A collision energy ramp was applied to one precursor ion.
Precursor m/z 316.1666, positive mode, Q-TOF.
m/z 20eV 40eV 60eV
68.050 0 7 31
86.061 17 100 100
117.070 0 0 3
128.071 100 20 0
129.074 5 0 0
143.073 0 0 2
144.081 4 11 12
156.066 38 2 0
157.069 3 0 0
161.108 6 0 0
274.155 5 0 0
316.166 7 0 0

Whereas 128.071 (C6H10NO2+) is the most intense fragment under gentle conditions, 86.061 (C4H8NO+) prevails under harsh ones.
Question: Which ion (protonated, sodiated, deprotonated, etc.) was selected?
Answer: [M+H]+
Question: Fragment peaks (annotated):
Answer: 156.066 C7H10NO3+; 144.081 C10H10N+; 128.071 C6H10NO2+; 86.061 C4H8NO+; 68.050 C4H6N+
Question: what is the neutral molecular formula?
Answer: C17H21N3O3
Question: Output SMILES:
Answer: CC(=O)N1CC(O)CC1C(=O)NCCc1cccc2[nH]ccc12
